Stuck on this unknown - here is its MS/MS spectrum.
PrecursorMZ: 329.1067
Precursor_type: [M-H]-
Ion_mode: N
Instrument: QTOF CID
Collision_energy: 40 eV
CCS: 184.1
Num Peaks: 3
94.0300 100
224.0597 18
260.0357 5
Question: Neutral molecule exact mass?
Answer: 330.1135
Question: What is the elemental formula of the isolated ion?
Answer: C18H18ClN2O2-
Question: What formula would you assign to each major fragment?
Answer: 260.0357 C13H9ClN2O2-; 224.0597 C13H8N2O2-; 94.0300 C5H4NO-
Question: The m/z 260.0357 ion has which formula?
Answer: C13H9ClN2O2-
Question: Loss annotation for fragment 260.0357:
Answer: C5H9
Question: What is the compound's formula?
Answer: C18H19ClN2O2
Question: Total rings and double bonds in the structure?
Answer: 10
Question: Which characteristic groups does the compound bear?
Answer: amide, benzene ring, pyridine, aryl chloride
Question: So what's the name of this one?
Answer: N-[(3-chlorophenyl)(cyclopentyl)methyl]-6-oxo-1,6-dihydropyridine-2-carboxamide
Question: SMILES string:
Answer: C1CCCC1C(NC(=O)c1cccc(=O)[nH]1)c1cccc(Cl)c1
